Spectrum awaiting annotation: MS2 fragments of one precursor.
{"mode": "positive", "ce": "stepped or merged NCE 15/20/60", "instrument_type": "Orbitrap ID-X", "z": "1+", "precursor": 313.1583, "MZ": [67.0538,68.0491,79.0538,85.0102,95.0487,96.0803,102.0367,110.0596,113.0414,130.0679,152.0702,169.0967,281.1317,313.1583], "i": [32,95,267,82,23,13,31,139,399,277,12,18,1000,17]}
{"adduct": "[M+H]+", "formula": "C15H24N2O3S", "smiles": "COC1(CNC(=O)CCc2c(C)noc2C)CCSCC1"}
